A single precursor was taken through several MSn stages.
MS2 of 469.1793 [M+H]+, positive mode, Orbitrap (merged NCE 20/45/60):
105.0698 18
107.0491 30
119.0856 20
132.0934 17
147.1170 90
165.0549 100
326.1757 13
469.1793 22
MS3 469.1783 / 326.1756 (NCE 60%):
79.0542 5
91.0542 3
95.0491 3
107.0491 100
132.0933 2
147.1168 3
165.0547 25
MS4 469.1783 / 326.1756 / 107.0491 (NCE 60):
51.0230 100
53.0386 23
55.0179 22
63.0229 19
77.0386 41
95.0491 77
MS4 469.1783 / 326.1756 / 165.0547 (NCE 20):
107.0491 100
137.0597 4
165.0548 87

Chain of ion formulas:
C25H29N2O5S+, minus C5H5NO2S gives C20H24NO3+, minus C13H17NO2 gives C7H7O+
C25H29N2O5S+, minus C5H5NO2S gives C20H24NO3+, minus C11H15N gives C9H9O3+
What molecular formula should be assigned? C25H28N2O5S
Chemical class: Benzene and substituted derivatives / Phenoxyacetic acid derivatives
Connectivity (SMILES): N(Cc1ccc(C(C)(C)C)cc1)(Cc1cccc(OCC(=O)O)c1)S(=O)(=O)c1cccnc1
Title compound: Evatanepag
